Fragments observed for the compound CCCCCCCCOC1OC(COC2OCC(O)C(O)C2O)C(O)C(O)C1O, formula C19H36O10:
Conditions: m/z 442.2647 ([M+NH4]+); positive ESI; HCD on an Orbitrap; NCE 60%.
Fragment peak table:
m/z;RA
85.028;100
73.028;97
69.033;45
97.028;45
57.033;29
61.028;25
45.033;21
55.018;14
127.039;9
81.033;9
115.039;9
109.028;8
43.018;5
71.012;5
87.044;5
99.044;4
53.038;3
71.049;3
59.049;3
91.039;2
